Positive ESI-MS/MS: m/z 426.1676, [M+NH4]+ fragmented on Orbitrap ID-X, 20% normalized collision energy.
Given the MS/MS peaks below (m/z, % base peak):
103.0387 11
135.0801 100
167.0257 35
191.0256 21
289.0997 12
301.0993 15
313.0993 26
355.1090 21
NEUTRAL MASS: 408.1340
FORMULA: C21H25ClO6
SMILES: CCOc1ccc(Cc2cc(C3OC(CO)C(O)C(O)C3O)ccc2Cl)cc1
NAME: Dapagliflozin
